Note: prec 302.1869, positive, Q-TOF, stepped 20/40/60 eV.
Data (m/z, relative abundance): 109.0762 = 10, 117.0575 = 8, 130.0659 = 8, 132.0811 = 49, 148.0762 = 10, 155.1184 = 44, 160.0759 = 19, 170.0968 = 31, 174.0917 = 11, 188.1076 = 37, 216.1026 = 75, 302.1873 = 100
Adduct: [M+H]+
Neutral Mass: 301.1790
Formula: C17H23N3O2
Smiles: NC1CCN(C(=O)CCCN2C(=O)CCc3ccccc32)C1
